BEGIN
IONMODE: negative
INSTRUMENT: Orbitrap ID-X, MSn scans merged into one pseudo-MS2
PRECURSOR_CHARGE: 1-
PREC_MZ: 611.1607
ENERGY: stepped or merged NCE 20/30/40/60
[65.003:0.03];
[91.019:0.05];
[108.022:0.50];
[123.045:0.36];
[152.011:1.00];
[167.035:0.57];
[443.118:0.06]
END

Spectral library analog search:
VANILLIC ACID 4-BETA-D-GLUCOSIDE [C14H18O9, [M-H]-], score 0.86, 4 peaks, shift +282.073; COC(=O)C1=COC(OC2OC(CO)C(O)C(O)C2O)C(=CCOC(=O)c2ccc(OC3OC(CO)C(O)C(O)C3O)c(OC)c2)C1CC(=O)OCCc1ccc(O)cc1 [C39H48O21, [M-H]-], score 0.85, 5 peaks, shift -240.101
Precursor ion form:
[M-H]-
From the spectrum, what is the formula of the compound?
C27H32O16
Identify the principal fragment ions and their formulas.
443.118 C19H23O12-; 167.035 C8H7O4-; 152.011 C7H4O4-; 123.045 C7H7O2-; 108.022 C6H4O2-; 91.019 C6H3O-; 65.003 C4HO-
How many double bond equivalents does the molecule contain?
12
Chemical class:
Tannins / Hydrolyzable tannins
Proposed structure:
COc1cc(C(=O)OCC2(O)COC(OC3C(Oc4ccc(C(=O)O)cc4OC)OC(CO)C(O)C3O)C2O)ccc1O
